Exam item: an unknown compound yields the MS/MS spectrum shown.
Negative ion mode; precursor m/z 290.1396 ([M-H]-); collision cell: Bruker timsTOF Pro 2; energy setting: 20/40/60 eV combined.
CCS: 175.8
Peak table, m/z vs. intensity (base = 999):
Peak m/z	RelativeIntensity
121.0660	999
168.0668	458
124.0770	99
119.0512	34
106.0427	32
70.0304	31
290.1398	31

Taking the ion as [M-H]-, the neutral mass is 290.1396 + 1.0073 = 291.1469 Da.
My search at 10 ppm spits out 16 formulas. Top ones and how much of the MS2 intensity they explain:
C16H21NO4 -0.6 ppm, 98%
C11H22ClN5O2 +2.3 ppm, 100%
C10H22N5O3P +2.9 ppm, 100%
C13H22FNO5 -4.5 ppm, 100%
Tied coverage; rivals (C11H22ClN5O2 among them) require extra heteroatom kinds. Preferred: C16H21NO4, -0.6 ppm, RDBE 7.
Observed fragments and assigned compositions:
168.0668 C8H10NO3-, loss of C8H10O
124.0770 C7H10NO-, loss of C9H10O3
121.0660 C8H9O-, loss of C8H11NO3
119.0512 C8H7O-, loss of C8H13NO3
106.0427 C7H6O-, loss of C9H14NO3
70.0304 C3H4NO-, loss of C13H16O3
Possible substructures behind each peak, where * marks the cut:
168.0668 *CCC(=O)N1CCC(C(=O)O)C1
124.0770 *CCC(=O)N1CCC(*)C1
121.0660 *Oc1cccc(C)c1C
119.0512 *Oc1cccc(C)c1C
Structure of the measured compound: 1-[3-(2,3-dimethylphenoxy)propanoyl]pyrrolidine-3-carboxylic acid, C16H21NO4, Cc1cccc(OCCC(=O)N2CCC(C(=O)O)C2)c1C.
